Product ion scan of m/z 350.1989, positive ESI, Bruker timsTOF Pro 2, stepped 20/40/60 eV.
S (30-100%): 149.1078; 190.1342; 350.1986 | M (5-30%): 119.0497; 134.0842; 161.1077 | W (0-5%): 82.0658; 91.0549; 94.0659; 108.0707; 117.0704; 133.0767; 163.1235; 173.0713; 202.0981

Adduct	[M+H]+
Precursor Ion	C20H24N5O+
Fragments	190.1342 C11H16N3+, 161.1077 C10H13N2+, 149.1078 C9H13N2+, 134.0842 C8H10N2+, 133.0767 C8H9N2+
Formula	C20H23N5O
Rdbe	12
Groups	tertiary amine, benzene ring, imidazole
Smiles	Cc1ccc(-c2nnc(CN3CCc4c(nc(C5CC5)n4C)C3)o2)cc1
